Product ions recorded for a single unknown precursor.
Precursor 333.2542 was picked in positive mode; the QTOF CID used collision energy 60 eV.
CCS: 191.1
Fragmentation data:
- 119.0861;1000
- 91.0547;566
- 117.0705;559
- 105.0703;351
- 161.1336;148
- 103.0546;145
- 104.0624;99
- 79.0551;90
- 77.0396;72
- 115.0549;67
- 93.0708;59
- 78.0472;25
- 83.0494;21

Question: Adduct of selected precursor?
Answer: [M+H]+
Question: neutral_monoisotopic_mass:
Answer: 332.2464
Question: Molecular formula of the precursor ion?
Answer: C20H33N2O2+
Question: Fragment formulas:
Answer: 119.0861 C9H11+; 117.0705 C9H9+; 91.0547 C7H7+
Question: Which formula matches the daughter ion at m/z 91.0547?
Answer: C7H7+
Question: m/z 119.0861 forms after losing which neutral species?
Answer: C11H22N2O2
Question: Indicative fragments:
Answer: 91.0547 = benzyl/tropylium, 77.0396 = phenyl
Question: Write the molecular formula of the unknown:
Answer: C20H32N2O2
Question: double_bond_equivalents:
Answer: 6
Question: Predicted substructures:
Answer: amide, tertiary amine, benzene ring
Question: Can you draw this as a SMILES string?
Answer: CC(C)Cc1ccc(C(C)NC(=O)CN(C)CC2CCOC2)cc1
Question: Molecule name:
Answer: 2-{methyl[(oxolan-3-yl)methyl]amino}-N-{1-[4-(2-methylpropyl)phenyl]ethyl}acetamide
